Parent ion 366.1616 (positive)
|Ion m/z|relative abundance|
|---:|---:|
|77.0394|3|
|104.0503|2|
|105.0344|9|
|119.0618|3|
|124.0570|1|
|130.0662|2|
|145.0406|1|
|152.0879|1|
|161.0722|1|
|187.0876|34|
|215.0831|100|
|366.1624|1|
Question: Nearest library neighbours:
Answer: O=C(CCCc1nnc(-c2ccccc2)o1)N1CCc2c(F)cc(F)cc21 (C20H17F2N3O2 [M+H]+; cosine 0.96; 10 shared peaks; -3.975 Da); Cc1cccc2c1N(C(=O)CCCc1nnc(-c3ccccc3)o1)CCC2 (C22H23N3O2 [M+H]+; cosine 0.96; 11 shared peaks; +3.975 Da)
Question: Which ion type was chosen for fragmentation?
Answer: [M+H]+
Question: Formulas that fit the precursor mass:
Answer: C21H20FN3O2 (+1.0 ppm), C11H24ClN9OS (+8.3 ppm), C16H18F3N7 (-8.9 ppm); 72 CHNOPSFCl formulas within 10 ppm
Question: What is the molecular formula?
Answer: C21H20FN3O2
Question: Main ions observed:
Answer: 215.0831 C12H11N2O2+
Question: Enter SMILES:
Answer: O=C(CCCc1nnc(-c2ccccc2)o1)N1CCCc2cccc(F)c21
Question: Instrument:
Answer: Bruker timsTOF Pro 2
Question: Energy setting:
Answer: 20/40/60 eV combined
Question: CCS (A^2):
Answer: 189.4
